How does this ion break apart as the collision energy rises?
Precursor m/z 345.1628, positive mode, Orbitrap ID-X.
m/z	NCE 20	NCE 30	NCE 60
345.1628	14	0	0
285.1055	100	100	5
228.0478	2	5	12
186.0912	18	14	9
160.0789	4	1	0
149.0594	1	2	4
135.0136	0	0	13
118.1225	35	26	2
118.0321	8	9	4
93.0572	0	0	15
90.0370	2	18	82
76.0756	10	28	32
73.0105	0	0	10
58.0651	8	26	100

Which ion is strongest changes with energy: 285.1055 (C16H17N2OS+) at the low end, 58.0651 (C3H8N+) at the high end.
What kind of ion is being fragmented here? [M+H]+
Fragmentation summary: 285.1055 C16H17N2OS+, 228.0478 C13H10NOS+, 186.0912 C12H12NO+, 135.0136 C7H5NS+, 118.1225 C6H16NO+, 93.0572 C6H7N+, 90.0370 C3H8NS+, 76.0756 C3H10NO+
Write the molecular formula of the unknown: C19H24N2O2S
Canonical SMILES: CC(C)OCCCNC(=S)Nc1ccc(Oc2ccccc2)cc1
